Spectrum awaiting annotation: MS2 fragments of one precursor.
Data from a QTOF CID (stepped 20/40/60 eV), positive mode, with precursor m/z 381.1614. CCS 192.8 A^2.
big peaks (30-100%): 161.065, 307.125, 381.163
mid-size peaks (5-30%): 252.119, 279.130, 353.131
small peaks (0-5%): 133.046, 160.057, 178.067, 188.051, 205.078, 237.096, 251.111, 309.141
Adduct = [M+H]+
Neutral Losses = C2H4 (ethylene) to 353.131
Formula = C22H21FN2O3
Smiles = n1c(C)cc(C(=O)NC(Cc2ccccc2)C(=O)OCC)c2ccc(F)cc12
Name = ethyl 2-[(7-fluoro-2-methylquinolin-4-yl)formamido]-3-phenylpropanoate
